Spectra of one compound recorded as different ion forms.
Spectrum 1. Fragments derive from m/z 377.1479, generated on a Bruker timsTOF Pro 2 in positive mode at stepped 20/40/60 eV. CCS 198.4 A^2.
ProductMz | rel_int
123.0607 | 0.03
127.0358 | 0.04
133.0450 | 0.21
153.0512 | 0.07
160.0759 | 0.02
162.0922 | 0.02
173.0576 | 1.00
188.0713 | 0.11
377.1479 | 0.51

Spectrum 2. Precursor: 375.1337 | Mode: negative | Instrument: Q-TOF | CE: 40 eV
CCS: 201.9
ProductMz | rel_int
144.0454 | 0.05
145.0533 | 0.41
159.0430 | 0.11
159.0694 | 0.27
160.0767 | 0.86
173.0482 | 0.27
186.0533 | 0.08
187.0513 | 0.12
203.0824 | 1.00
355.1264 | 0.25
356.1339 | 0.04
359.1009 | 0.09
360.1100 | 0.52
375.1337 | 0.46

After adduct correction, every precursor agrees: 376.1406 from 377.1479 as [M+H]+; 376.1410 from 375.1337 as [M-H]-.
Q: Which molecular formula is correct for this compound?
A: C20H19F3N2O2
Q: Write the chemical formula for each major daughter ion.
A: from the [M-H]- precursor, 360.1100 C19H15F3N2O2-, 203.0824 C11H11N2O2-, 173.0482 C10H7NO2-, 160.0767 C10H10NO-, 145.0533 C9H7NO-
Q: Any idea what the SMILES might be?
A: Cc1cc(C(F)(F)F)ccc1CNC(=O)c1ccc2c(c1)NC(=O)C2(C)C
